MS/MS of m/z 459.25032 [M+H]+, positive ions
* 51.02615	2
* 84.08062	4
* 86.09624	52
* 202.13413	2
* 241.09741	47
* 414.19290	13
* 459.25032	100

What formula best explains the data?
C26H30N6O2
Name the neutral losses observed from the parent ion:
C2H7N (dimethylamine or ethylamine) to 414.19290
2D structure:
c1c2n(c3cc(C(=O)Nc4nc5ccccc5n4CCCN(C)C)ccc13)C(C)CCNC2=O
MS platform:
Orbitrap ID-X
Which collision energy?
NCE 20%
